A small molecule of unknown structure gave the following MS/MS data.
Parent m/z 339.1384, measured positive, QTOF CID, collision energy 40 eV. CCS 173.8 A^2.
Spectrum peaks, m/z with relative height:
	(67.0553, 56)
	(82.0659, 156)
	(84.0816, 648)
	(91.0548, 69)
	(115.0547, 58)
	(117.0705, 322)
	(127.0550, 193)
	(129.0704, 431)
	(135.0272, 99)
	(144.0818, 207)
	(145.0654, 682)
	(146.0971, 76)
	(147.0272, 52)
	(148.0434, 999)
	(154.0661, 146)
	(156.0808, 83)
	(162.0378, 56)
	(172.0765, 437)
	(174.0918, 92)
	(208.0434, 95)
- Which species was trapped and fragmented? [M+H]+
- Neutral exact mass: 338.1300
- What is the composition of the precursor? C16H23N2O4S+
- Formula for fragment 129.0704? C10H9+
- Loss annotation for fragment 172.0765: C5H13NO3S
- What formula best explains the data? C16H22N2O4S
- Deduced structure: CC1CCN(S(=O)(=O)N2CC(C(=O)O)C(c3ccccc3)C2)C1
